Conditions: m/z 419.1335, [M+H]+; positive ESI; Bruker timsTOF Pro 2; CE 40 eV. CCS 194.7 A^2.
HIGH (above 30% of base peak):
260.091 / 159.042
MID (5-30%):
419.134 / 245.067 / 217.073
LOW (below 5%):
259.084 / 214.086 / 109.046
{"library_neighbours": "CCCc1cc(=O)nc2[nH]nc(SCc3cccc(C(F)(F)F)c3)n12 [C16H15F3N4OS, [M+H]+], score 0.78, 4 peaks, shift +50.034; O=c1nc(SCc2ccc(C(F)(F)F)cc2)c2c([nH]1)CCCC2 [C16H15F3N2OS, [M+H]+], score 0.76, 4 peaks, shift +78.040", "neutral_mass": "418.1253", "formula": "C20H17F3N4O3", "smiles": "C(F)(F)(F)c1cccc(Cn2c(=O)n3nc(C)nc3c3cc(OC)c(OC)cc32)c1"}
